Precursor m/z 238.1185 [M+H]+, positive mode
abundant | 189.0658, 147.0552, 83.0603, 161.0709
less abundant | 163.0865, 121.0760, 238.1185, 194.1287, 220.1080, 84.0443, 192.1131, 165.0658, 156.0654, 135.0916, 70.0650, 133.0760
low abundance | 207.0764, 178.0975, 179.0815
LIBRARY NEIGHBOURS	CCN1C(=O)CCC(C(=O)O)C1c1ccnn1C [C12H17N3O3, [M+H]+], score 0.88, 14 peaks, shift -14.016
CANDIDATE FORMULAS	C9H17F2N3S (+0.4 ppm), C11H15N3O3 (-0.5 ppm), C6H16ClN7O (+3.1 ppm)
FORMULA	C11H15N3O3
GROUPS	carboxylic acid, lactam, pyrazole
SMILES	CN1C(=O)CCC(C(=O)O)C1c1ccnn1C
INSTRUMENT	Orbitrap ID-X
COLLISION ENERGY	NCE 30%
